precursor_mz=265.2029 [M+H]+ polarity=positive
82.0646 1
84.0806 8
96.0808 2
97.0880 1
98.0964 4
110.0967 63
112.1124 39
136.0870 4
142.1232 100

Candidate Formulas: C14H24N4O (+2.3 ppm), C12H29N2O2P (-3.9 ppm), C13H29ClN2O (-4.6 ppm), C13H28O5 (+7.4 ppm); 6 CHNOPSFCl formulas within 10 ppm
Formula: C14H24N4O
Precursor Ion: C14H25N4O+
Fragments: 142.1232 C8H16NO+, 112.1124 C7H14N+, 110.0967 C7H12N+
Diagnostic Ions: 84.0806 = tetrahydropyridinium (piperidine type)
Groups: methoxy; tertiary amine; piperidine
Name: 3-methoxy-3-methyl-1-({5H,6H,7H,8H-[1,2,4]triazolo[4,3-a]pyridin-3-yl}methyl)piperidine
Smiles: C1CN(Cc2nnc3n2CCCC3)CC(C)(OC)C1
Instrument: Bruker timsTOF Pro 2
Collision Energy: 40 eV
Ccs: 162.1
